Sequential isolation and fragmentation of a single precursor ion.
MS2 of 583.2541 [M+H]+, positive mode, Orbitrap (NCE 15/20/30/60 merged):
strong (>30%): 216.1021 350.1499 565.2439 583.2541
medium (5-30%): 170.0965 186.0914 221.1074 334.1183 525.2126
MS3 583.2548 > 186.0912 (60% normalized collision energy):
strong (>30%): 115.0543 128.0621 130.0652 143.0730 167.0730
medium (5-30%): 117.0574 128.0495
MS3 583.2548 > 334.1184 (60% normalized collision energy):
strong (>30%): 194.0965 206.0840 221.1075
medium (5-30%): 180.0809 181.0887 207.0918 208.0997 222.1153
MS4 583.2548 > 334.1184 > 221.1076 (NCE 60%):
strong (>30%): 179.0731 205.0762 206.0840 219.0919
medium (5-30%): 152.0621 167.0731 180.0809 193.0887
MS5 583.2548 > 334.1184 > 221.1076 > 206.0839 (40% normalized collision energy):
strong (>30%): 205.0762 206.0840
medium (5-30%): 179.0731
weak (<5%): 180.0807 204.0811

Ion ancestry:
C33H35N4O6+ -(C21H23N3O5)-> C12H12NO+
C33H35N4O6+ -(C14H19NO3)-> C19H16N3O3+ -(C4H3NO3)-> C15H13N2+ -(CH3)-> C14H10N2+
Q: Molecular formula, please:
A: C33H34N4O6
Q: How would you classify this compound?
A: Indoles and derivatives / Pyrroloindoles
Q: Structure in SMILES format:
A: COC1C2(O)C(=O)N3C=CC(C)(C)c4[nH]c5ccccc5c4C=C3C(=O)N2C23C(CO)C(C)(C)N2c2ccccc2C13O
Q: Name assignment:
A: Okaramine D
Q: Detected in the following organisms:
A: Penicillium simplicissimum
